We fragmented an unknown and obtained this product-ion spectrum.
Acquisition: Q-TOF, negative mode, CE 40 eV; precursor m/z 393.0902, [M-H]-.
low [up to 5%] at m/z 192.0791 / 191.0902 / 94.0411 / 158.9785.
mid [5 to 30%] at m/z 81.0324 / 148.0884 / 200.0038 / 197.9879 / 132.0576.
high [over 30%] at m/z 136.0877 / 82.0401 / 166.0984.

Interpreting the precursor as [M-H]- gives M = 393.0902 + 1.0073, i.e. 394.0975 Da.
Taking C18H20Cl2N4O2 from the 196 candidates at 10 ppm (+2.9 ppm error, RDBE 10).
Major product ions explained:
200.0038 C9H8Cl2N-, loss of C9H11N3O2
197.9879 C9H6Cl2N-, loss of C9H13N3O2
166.0984 C8H12N3O-, loss of C10H7Cl2NO
148.0884 C8H10N3-, loss of C10H9Cl2NO2
136.0877 C7H10N3-, loss of C11H9Cl2NO2
132.0576 C7H6N3-, loss of C11H13Cl2NO2
82.0401 C3H4N3-, loss of C15H15Cl2NO2
For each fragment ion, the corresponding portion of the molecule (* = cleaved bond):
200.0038 *N1CCc2cc(Cl)cc(Cl)c2C1
197.9879 *N1CCc2cc(Cl)cc(Cl)c2C1
166.0984 *Nc1ccnn1CC1CCOC1
82.0401 *Nc1ccnn1*
This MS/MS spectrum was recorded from O=C(Nc1ccnn1CC1CCOC1)N1CCc2cc(Cl)cc(Cl)c2C1, which has the formula C18H20Cl2N4O2.
